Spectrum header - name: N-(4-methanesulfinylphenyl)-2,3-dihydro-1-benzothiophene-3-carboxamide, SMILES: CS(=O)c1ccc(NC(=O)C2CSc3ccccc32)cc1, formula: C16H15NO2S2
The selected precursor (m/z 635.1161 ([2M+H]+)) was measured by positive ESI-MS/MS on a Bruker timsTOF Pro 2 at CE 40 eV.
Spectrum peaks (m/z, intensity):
135.026	27 <C8H7S+>
139.046	4 <C7H9NS+>
156.048	27 <C7H10NOS+>
318.062	100 <C16H16NO2S2+>
